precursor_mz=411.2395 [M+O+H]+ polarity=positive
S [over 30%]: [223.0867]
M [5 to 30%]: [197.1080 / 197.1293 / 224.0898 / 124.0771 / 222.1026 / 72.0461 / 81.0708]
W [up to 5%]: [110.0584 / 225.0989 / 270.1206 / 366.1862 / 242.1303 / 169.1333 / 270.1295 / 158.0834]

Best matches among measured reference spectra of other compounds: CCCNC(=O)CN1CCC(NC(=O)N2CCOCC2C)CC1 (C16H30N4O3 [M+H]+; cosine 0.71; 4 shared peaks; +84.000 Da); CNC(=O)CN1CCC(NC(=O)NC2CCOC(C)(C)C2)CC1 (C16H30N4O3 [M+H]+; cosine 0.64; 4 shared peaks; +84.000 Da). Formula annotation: C23H30N4O2. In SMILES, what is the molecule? CN(C)C(=O)C1(CNC(=O)C2CCn3c(cnc3-c3ccccc3)C2)CCCC1. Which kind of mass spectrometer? Bruker timsTOF Pro 2. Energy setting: 40 eV. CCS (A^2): 202.4.
